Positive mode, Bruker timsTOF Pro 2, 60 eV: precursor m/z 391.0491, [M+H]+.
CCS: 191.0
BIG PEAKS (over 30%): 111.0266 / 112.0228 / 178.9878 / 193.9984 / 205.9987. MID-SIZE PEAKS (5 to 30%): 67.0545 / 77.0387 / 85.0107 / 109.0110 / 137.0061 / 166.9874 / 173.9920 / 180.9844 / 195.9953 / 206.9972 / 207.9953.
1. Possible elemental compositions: C16H14ClF3N2O2S (+0.4 ppm), C11H17ClF5O5P (-1.0 ppm), C18H15Cl2F3O2 (+4.4 ppm); 231 CHNOPSFCl formulas within 10 ppm
2. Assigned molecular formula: C16H14ClF3N2O2S
3. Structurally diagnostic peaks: 77.0387 = phenyl
4. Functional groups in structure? amide, benzene ring, thiophene, trifluoromethyl, aryl chloride
5. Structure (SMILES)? CC(=O)NC(CC(=O)Nc1ccc(Cl)c(C(F)(F)F)c1)c1cccs1
